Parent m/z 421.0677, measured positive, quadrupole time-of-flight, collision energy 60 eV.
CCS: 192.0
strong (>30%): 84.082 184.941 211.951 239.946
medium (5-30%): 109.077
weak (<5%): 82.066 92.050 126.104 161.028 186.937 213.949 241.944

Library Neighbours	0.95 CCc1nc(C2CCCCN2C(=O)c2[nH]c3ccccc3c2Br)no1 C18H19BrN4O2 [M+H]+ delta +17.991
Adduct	[M+H]+
Formula	C18H18BrFN4O2
Precursor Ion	C18H19BrFN4O2+
Fragments	239.946 C9H4BrFNO+; 211.951 C8H4BrFN+; 126.104 C6H12N3+; 84.082 C5H10N+; 82.066 C5H8N+
Groups	amide; benzene ring; indole; piperidine; aryl fluoride; aryl bromide
Smiles	CCc1nc(C2CCCCN2C(=O)c2cc3c(F)cc(Br)cc3[nH]2)no1
